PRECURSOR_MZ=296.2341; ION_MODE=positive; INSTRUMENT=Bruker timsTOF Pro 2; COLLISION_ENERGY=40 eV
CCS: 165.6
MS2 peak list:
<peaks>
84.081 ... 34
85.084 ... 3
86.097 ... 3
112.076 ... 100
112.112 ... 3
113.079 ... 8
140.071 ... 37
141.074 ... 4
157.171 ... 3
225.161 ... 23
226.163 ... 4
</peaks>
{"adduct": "[M+H]+", "neutral_mass": "295.2260", "diagnostic_ions": "84.081 = tetrahydropyridinium (piperidine type)", "formula": "C16H29N3O2", "rdbe": "4", "smiles": "CCN(CCCN1CCCC1)C(=O)CN1CCCCC1=O", "name": "N-ethyl-2-(2-oxopiperidin-1-yl)-N-[3-(pyrrolidin-1-yl)propyl]acetamide"}
